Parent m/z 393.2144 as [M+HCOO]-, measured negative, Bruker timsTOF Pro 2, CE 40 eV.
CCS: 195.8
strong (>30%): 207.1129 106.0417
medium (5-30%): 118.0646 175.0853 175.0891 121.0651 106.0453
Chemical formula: C18H28N4O3. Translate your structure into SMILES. COc1ccccc1CCNC(=O)CNC(=O)NC1CCC(N)CC1.
